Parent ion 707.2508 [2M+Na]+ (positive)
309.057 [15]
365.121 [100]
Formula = C15H17F3N4O2
Instrument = Bruker timsTOF Pro 2
Collision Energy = 40 eV
Ccs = 259.7
